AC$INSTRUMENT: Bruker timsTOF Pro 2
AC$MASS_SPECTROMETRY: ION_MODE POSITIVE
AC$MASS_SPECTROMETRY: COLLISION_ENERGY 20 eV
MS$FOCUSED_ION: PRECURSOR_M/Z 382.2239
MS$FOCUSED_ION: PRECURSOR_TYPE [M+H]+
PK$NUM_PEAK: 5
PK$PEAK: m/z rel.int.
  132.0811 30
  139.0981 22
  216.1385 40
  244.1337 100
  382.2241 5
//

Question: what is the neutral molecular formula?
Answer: C21H27N5O2
Question: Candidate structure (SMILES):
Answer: Cc1nnc(NC(=O)C2Cc3ccccc3CN2C(=O)CC(C)C)n1C1CC1
